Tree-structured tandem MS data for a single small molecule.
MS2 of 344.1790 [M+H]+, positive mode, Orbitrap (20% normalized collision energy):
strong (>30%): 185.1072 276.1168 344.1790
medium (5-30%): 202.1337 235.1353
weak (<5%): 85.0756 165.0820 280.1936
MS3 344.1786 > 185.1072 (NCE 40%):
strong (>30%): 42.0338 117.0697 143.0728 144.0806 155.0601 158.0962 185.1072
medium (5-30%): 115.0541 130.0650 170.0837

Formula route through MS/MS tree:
C19H26N3OS+ -(C7H13NOS)-> C12H13N2+
Question: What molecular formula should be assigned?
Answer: C19H25N3OS
Question: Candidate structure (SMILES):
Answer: Cn1cc(-c2ccc(CCNC(=O)CSC3CCCC3)cc2)cn1
